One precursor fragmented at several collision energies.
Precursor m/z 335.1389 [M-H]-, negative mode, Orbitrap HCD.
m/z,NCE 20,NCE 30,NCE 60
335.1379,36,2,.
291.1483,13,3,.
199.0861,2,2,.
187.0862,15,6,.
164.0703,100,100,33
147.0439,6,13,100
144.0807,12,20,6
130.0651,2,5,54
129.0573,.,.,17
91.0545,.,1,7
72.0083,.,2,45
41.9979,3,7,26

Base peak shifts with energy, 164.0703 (C9H10NO2-) first, then 147.0439 (C9H7O2-) at the top of the ramp.
1. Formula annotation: C20H20N2O3
2. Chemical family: Amino acids, peptides, and analogues
3. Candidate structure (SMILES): C(c1ccccc1)C(NC(=O)Cn1c(C)cc2ccccc21)C(=O)O
4. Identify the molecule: EiM08-12773
